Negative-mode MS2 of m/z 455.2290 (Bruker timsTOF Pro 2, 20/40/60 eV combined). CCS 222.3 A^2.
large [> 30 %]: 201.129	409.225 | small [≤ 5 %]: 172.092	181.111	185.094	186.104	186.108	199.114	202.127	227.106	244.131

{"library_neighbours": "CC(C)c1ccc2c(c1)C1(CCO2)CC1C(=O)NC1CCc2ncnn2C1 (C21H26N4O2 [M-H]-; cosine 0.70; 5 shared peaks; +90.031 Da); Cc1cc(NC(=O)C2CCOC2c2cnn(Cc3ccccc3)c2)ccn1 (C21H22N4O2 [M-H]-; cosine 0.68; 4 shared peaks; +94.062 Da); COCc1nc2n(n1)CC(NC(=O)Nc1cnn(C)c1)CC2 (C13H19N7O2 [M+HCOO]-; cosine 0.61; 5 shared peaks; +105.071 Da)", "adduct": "[M+HCOO]-", "neutral_mass": "410.2318", "candidate_formulas": "C23H30N4O3 (-2.4 ppm), C10H29F3N10O4 (-4.2 ppm), C15H31FN6O6 (+4.6 ppm), C16H32F2N6O2S (+7.9 ppm), C12H31N10O4P (+9.9 ppm); 67 CHNOPSFCl formulas within 10 ppm", "formula": "C23H30N4O3", "fragments": "409.225 C23H29N4O3-, 201.129 C14H17O-, 181.111 C8H13N4O-", "smiles": "O1CCC2(CC2C(=O)NC2CCc3nc(COC)nn3C2)c2cc(C(C)C)ccc21"}
